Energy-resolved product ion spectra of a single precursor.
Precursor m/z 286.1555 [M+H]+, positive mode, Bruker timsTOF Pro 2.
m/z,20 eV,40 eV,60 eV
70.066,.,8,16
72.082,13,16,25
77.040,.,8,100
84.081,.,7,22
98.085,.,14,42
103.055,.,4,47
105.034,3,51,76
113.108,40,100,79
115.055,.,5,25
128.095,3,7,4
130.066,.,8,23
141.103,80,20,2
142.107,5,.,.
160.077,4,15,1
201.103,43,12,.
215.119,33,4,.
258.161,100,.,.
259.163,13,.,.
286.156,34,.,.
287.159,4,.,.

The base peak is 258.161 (C15H20N3O+) when the collision energy is low and 77.040 (C6H5+) when it is high.
- Interpreted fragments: 258.161 C15H20N3O+, 215.119 C13H15N2O+, 201.103 C12H13N2O+, 160.077 C10H10NO+, 141.103 C7H13N2O+, 130.066 C9H8N+, 113.108 C6H13N2+, 98.085 C5H10N2+
- Candidate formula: C16H19N3O2
- Structure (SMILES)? CC1CN(Cc2cc(-c3ccccc3)on2)CC(=O)N1C
